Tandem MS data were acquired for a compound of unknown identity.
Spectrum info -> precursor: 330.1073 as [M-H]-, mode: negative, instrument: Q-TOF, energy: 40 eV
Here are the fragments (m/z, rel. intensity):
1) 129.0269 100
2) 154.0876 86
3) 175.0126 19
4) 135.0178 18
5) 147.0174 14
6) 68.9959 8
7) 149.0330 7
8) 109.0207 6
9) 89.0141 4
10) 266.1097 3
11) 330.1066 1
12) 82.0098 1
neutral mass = 331.1144
precursor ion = C14H15F3N3O3-
fragments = 175.0126 C6H2F3N2O-; 154.0876 C8H12NO2-; 149.0330 C5H4F3N2-; 147.0174 C5H2F3N2-; 135.0178 C4H2F3N2-; 129.0269 C5H3F2N2-; 109.0207 C5H2FN2-; 68.9959 CF3-
formula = C14H16F3N3O3
rdbe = 7
groups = carboxylic acid; amide; piperidine; pyrazole; trifluoromethyl
smiles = O=C(O)C1CC12CCN(C(=O)Cn1ccc(C(F)(F)F)n1)CC2
name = 6-{2-[3-(trifluoromethyl)-1H-pyrazol-1-yl]acetyl}-6-azaspiro[2.5]octane-1-carboxylic acid
